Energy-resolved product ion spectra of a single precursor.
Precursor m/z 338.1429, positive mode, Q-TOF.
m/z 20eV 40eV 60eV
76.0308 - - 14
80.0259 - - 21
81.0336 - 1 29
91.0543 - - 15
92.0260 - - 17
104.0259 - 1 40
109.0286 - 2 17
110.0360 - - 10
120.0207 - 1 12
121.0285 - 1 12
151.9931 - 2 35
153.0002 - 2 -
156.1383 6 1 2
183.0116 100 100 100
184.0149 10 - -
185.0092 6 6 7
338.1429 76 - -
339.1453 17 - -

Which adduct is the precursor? [M+H]+
What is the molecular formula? C17H23NO4S
Structure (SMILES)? CS(=O)(=O)c1ccccc1C(=O)N1CCC(C2CCOC2)CC1
